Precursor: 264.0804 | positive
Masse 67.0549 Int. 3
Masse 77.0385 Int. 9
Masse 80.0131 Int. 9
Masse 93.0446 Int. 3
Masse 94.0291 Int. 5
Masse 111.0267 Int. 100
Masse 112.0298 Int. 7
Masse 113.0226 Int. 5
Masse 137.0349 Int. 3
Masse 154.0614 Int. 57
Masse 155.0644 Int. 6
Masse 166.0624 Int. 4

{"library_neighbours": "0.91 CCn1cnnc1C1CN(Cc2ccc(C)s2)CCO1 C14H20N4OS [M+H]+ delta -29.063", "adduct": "[M+H]+", "candidate_formulas": "C10H7F2N7 (+0.1 ppm), C12H13N3O2S (+1.0 ppm), C20H9N (-1.4 ppm), C9H11F6NO (-5.2 ppm), C8H13N3O7 (-8.5 ppm); 28 CHNOPSFCl formulas within 10 ppm", "formula": "C12H13N3O2S", "groups": "amide, thiophene", "smiles": "Cc1ccsc1CNC(=O)c1ccc(=O)n(C)n1", "instrument": "Bruker timsTOF Pro 2", "collision_energy": "40 eV", "ccs": "167.4"}
